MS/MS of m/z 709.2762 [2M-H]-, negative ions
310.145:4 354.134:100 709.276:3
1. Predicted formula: C20H21NO5
2. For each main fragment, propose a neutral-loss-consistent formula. 354.134 C20H20NO5-; 310.145 C19H20NO3-
3. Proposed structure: COc1ccc(CNC(=O)CC2CCOc3ccccc32)cc1C(=O)O
4. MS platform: Bruker timsTOF Pro 2
5. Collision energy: 20 eV
6. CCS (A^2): 260.7
